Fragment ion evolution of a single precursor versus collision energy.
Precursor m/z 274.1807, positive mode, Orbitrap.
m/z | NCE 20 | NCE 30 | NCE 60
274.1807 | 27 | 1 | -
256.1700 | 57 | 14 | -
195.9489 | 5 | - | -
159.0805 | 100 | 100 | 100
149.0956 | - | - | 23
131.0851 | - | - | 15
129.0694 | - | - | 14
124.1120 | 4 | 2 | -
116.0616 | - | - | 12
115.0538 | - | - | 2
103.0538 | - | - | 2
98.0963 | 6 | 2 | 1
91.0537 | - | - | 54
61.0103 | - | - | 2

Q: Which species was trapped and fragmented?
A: [M+H]+
Q: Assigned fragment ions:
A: 256.1700 C17H22NO+, 159.0805 C11H11O+, 131.0851 C10H11+, 129.0694 C10H9+, 116.0616 C9H8+, 91.0537 C7H7+
Q: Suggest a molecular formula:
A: C17H23NO2
Q: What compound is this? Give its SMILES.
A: CC1(O)CCCN(C(=O)c2ccc3c(c2)CCCC3)C1
